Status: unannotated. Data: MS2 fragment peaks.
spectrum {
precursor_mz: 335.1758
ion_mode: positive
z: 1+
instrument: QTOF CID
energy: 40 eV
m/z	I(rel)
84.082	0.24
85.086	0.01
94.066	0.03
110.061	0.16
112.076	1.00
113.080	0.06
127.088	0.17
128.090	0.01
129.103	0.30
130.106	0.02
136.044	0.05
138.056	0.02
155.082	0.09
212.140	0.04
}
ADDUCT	[M+H]+
NEUTRAL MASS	334.1675
PRECURSOR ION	C13H27N4O4S+
FRAGMENTS	129.103 C6H13N2O+, 127.088 C6H11N2O+, 112.076 C6H10NO+, 110.061 C6H8NO+, 84.082 C5H10N+
DIAGNOSTIC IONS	84.082 = tetrahydropyridinium (piperidine type)
FORMULA	C13H26N4O4S
RDBE	3
GROUPS	amide; sulfonamide; urea; piperidine
SMILES	C(=O)(NCCCN(CC)S(C)(=O)=O)N1CCC(C(N)=O)CC1
NAME	N1-[3-(N-ethylmethanesulfonamido)propyl]piperidine-1,4-dicarboxamide
